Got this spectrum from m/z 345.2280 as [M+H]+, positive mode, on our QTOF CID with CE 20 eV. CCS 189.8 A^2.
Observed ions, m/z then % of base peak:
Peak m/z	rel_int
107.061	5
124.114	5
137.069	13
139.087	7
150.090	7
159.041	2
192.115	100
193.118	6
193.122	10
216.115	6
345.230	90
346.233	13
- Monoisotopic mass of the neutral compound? 344.2212
- Formula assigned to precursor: C19H29N4O2+
- For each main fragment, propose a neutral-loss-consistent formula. 216.115 C12H14N3O+, 192.115 C10H14N3O+, 150.090 C9H12NO+, 139.087 C7H11N2O+, 124.114 C8H14N+, 107.061 C6H7N2+
- Determine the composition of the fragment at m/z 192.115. C10H14N3O+
- Interpret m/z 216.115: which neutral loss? C7H15NO
- What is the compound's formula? C19H28N4O2
- Unsaturation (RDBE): 8
- Notes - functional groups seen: amide; methoxy; tertiary amine; pyrimidine
- So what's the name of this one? N-[2-(cyclohex-1-en-1-yl)ethyl]-2-{4-methoxy-5H,6H,7H,8H-pyrido[4,3-d]pyrimidin-6-yl}propanamide
- Identify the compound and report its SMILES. COc1ncnc2c1CN(C(C)C(=O)NCCC1=CCCCC1)CC2
